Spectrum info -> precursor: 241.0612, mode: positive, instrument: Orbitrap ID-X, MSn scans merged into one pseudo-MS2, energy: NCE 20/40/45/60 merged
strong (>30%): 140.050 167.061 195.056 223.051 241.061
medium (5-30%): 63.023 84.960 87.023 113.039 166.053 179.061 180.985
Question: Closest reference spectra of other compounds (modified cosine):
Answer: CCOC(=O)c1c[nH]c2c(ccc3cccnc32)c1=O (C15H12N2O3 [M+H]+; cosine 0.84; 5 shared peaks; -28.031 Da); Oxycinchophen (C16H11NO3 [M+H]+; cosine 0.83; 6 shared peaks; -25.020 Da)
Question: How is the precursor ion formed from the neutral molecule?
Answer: [M+H]+
Question: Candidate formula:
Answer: C13H8N2O3
Question: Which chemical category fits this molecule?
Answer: Organoheterocyclic compounds / Phenanthrolines
Question: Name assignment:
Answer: 1,4-DPCA
Question: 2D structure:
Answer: O=C(O)c1c[nH]c2c(ccc3cccnc32)c1=O
